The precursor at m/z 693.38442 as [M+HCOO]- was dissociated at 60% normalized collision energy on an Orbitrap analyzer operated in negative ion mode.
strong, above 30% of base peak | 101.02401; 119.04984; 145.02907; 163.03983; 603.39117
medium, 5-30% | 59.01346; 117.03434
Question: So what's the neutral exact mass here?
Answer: 648.3873
Question: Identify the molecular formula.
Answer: C36H56O10
Question: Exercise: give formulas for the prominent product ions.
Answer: 603.39117 C35H55O8-; 163.03983 C9H7O3-; 145.02907 C9H5O2-; 119.04984 C8H7O-; 117.03434 C8H5O-; 101.02401 C4H5O3-; 59.01346 C2H3O2-
Question: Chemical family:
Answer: Terpene glycosides
Question: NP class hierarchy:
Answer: Terpenoids > Triterpenoids
Question: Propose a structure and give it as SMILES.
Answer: OC1C(O)C(CO)OC(OC2CCC3(C)C(CCC4(C)C3CC=C3C5C(C)C(C)CCC5(C(=O)O)CCC34C(=O)O)C2(C)C)C1O
Question: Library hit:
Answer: Quinovic acid 3-O-beta-D-glucoside
Question: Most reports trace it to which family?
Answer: Rubiaceae
